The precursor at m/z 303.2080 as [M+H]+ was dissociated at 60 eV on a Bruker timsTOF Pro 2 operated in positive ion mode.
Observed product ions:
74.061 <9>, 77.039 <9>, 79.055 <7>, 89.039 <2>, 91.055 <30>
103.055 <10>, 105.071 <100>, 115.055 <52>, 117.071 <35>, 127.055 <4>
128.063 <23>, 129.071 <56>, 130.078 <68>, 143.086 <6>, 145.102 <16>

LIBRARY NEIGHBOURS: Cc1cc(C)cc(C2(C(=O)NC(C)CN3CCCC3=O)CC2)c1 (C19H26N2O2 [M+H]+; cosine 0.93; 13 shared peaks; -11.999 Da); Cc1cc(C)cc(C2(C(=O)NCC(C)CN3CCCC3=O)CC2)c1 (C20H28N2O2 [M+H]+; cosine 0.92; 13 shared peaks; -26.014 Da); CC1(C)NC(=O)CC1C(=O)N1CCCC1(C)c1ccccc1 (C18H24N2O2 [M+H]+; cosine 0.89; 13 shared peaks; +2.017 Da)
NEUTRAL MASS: 302.1994
FORMULA: C18H26N2O2
DIAGNOSTIC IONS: 91.055 = benzyl/tropylium; 77.039 = phenyl
GROUPS: amide; methoxy; primary amine; benzene ring
SMILES: C1(N(C(=O)C(N)COC)C2CC2)CC(c2ccccc2C)C1
